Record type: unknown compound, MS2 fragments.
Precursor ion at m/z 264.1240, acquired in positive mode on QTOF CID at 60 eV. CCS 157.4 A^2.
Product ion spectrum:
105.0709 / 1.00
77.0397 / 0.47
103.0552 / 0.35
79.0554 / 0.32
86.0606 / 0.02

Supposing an [M+H]+ ion, M works out to 264.1240 - 1.0073 = 263.1167 Da.
formula_candidates=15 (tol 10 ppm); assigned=C14H17NO4; error=+3.7 ppm; rdbe=7
Working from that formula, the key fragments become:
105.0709 C8H9+, loss of C6H9NO4
103.0552 C8H7+, loss of C6H11NO4
79.0554 C6H7+, loss of C8H11NO4
77.0397 C6H5+, loss of C8H13NO4; phenyl
Structure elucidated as O=C(O)C1OCCC1NC(=O)C(C)c1ccccc1; its formula is C14H17NO4.
